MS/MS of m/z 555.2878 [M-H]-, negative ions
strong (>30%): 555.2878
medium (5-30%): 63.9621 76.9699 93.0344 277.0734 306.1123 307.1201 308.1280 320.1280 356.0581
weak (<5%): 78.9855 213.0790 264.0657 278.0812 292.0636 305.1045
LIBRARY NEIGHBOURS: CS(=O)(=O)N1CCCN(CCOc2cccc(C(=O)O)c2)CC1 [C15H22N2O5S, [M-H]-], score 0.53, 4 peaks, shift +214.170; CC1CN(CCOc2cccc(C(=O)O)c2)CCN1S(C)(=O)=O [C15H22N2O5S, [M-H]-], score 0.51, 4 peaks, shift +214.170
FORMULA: C31H44N2O5S
CLASS: Carbonyl compounds
NAME: Dronedarone
SMILES: O(CCCN(CCCC)CCCC)c1ccc(C(=O)c2c(CCCC)oc3ccc(NS(C)(=O)=O)cc23)cc1
INSTRUMENT: Orbitrap ID-X, MSn scans merged into one pseudo-MS2
COLLISION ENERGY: NCE 20/40/60 merged
